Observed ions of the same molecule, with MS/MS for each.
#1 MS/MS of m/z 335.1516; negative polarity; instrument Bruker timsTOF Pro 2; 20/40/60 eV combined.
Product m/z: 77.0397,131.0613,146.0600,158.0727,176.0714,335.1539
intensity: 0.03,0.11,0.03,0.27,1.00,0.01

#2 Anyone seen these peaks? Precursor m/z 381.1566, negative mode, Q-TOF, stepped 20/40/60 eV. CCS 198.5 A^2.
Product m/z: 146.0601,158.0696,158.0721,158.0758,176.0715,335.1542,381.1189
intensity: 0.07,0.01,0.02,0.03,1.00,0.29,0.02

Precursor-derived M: 336.1589 from 335.1516 as [M-H]-; 336.1584 from 381.1566 as [M+HCOO]-.
Give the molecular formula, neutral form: C19H20N4O2. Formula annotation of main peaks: from the [M-H]- precursor, 176.0714 C10H10NO2-; 158.0727 C9H8N3-; 131.0613 C8H7N2-; 77.0397 C6H5-. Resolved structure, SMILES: O=C(Nc1cnn(-c2ccccc2)c1)NC(CCO)c1ccccc1.
